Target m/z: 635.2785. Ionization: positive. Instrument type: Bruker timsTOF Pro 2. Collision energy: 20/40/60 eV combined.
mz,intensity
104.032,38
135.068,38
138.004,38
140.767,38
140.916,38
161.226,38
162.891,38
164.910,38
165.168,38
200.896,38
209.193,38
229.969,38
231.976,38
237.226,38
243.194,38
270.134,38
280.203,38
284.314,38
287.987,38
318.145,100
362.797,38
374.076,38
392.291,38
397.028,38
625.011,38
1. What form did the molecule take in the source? [2M+H]+
2. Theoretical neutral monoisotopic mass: 317.1351
3. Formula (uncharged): C14H18F3N3O2
4. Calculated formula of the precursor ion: C28H37F6N6O4+
5. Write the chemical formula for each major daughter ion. 104.032 C4H4F2N+
6. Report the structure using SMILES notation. CC1(C)CN(CC(F)(F)F)CCN1C(=O)c1cccc(=O)[nH]1
